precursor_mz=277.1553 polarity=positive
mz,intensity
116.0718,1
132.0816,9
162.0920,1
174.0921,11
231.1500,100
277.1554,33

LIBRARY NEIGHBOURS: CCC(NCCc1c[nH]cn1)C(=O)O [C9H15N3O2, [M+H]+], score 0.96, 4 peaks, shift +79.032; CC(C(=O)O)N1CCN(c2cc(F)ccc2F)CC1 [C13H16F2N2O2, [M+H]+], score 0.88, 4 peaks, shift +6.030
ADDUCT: [M+H]+
CANDIDATE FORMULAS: C12H21FN2O4 (-1.9 ppm), C15H20N2O3 (+2.3 ppm), C13H25O4P (-3.7 ppm), C10H21ClN6O (+5.4 ppm), C13H17FN6 (-6.7 ppm); 14 CHNOPSFCl formulas within 10 ppm
FORMULA: C15H20N2O3
FRAGMENTS: 231.1500 C14H19N2O+, 174.0921 C11H12NO+, 132.0816 C9H10N+
SMILES: CCC(C(=O)O)N1CCc2c(cccc2NC(C)=O)C1
INSTRUMENT: Bruker timsTOF Pro 2
COLLISION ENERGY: 20 eV
CCS: 163.4
